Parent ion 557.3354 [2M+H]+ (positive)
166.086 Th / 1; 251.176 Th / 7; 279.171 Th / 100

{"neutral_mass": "278.1630", "formula": "C15H22N2O3", "fragments": "279.171 C15H23N2O3+; 251.176 C14H23N2O2+", "name": "4-(2-ethylfuran-3-carbonyl)-3-(2-methylpropyl)piperazin-2-one", "smiles": "c1coc(CC)c1C(=O)N1CCNC(=O)C1CC(C)C", "instrument": "Bruker timsTOF Pro 2", "collision_energy": "20 eV", "ccs": "227.9"}
